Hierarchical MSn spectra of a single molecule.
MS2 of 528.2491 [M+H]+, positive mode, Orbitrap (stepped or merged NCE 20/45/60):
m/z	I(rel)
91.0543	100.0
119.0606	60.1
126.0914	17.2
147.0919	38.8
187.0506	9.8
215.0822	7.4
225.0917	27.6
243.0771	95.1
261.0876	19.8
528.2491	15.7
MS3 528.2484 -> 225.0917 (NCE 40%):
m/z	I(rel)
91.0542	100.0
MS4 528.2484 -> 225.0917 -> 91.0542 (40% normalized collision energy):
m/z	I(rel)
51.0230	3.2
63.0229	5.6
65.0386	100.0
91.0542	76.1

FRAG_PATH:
C31H34N3O5+ -(C16H21N3O3)-> C15H13O2+ -(C8H6O2)-> C7H7+
{"formula": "C31H33N3O5", "smiles": "Cc1cc(C(O)=C2C(=O)C(=O)N(CCCN3CCOCC3)C2c2ccncc2)ccc1OCc1ccccc1"}
